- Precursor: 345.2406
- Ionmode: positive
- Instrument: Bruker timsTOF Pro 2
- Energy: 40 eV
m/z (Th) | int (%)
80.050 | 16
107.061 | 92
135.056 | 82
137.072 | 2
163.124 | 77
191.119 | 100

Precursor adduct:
[M+H]+
Neutral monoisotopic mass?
344.2325
Precursor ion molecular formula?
C18H29N6O+
Main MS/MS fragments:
191.119 C11H15N2O+; 163.124 C10H15N2+; 135.056 C7H7N2O+; 107.061 C6H7N2+
Determine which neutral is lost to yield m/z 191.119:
C7H14N4
So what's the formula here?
C18H28N6O
Groups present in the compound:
amide, pyrazole
What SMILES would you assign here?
CC(C)Cn1ncc(C(=O)NCc2n[nH]c(C(C)(C)C)n2)c1C1CC1
